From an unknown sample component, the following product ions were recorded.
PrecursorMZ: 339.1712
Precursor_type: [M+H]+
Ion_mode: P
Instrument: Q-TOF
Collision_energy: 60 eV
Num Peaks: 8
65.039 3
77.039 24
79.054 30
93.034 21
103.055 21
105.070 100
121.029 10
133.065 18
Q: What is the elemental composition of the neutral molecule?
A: C20H22N2O3
Q: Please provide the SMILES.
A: Cc1cccc(C(=O)N2CCN(C(=O)c3cccc(O)c3)CC2)c1C
